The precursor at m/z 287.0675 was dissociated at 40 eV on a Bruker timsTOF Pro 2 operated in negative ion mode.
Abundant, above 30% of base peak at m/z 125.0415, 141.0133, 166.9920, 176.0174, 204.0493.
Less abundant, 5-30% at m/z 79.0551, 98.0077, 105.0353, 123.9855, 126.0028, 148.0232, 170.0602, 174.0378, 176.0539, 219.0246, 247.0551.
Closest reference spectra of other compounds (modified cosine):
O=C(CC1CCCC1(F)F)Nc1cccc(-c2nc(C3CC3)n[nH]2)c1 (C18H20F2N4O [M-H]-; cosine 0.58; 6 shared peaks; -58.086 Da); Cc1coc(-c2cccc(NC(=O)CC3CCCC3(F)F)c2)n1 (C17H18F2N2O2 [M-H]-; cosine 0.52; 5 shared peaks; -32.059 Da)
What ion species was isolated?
[M-H]-
Possible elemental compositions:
C14H12N2O5 (+0.5 ppm), C12H14F2N2O2S (+1.3 ppm), C10H19F2O3PS (-4.5 ppm), C11H19ClF2O2S (-5.1 ppm); 47 CHNOPSFCl formulas within 10 ppm
So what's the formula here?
C12H14F2N2O2S
Annotate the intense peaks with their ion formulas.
204.0493 C11H10NOS-; 166.9920 C6H3N2O2S-; 141.0133 C5H5N2OS-
Enter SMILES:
NC(=O)c1cc(NC(=O)CC2CCCC2(F)F)cs1
Name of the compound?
4-[2-(2,2-difluorocyclopentyl)acetamido]thiophene-2-carboxamide
